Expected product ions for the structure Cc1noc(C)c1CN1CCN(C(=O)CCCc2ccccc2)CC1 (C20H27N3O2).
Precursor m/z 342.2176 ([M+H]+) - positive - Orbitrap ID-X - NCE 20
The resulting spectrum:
<peaks>
mz 68.0491 | y 7 | ion C4H6N+
mz 87.0913 | y 15 | ion C4H11N2+
mz 110.0596 | y 90 | ion C6H8NO+
mz 233.1648 | y 100 | ion C14H21N2O+
mz 342.2176 | y 11 | ion C20H28N3O2+
</peaks>
